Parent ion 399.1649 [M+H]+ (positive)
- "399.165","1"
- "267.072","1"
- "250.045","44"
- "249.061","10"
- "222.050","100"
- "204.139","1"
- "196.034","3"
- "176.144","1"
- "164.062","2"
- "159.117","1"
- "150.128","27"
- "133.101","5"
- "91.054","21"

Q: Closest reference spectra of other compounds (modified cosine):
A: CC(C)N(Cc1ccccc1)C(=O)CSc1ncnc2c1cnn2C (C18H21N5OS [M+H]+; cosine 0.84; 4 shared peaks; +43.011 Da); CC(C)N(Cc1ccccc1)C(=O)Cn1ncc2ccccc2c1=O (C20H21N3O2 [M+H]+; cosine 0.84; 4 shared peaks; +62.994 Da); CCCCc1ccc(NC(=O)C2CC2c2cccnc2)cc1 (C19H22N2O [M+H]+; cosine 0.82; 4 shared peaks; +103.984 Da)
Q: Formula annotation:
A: C21H23FN4OS
Q: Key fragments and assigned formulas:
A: 250.045 C11H9FN3OS+, 249.061 C11H10FN4S+, 222.050 C10H9FN3S+, 150.128 C10H16N+, 91.054 C7H7+
Q: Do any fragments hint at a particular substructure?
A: 91.054 = benzyl/tropylium
Q: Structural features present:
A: amide; thioether; benzene ring; aryl fluoride
Q: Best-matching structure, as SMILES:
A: Fc1ccccc1-c1nc(SC(C)C(=O)NC(C)CCc2ccccc2)n[nH]1
Q: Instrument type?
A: Orbitrap ID-X
Q: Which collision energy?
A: NCE 30%
